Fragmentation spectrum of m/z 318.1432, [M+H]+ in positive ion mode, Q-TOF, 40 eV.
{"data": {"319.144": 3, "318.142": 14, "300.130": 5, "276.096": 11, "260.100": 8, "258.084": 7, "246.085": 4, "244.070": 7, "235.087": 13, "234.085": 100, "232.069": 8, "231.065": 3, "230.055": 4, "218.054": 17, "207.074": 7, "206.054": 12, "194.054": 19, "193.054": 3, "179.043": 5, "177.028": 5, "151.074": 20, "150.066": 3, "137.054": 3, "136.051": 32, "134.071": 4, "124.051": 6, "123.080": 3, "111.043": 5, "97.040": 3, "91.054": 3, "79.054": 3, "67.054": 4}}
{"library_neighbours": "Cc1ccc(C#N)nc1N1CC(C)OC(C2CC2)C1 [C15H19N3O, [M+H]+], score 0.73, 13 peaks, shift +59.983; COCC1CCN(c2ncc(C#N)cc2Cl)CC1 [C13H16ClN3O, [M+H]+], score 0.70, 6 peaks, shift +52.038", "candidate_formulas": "C14H18F3N3O2 (+2.6 ppm), C12H23N5OS2 (+4.8 ppm), C16H19N3O4 (-5.1 ppm), C9H16F5N7 (-8.9 ppm), C20H16FN3 (+9.8 ppm); 38 CHNOPSFCl formulas within 10 ppm", "formula": "C14H18F3N3O2", "fragments": "234.085 C9H11F3N3O+; 194.054 C6H7F3N3O+; 136.051 C6H6N3O+", "smiles": "CC1CN(c2ccc(OCC(F)(F)F)nn2)CC(C2CC2)O1"}
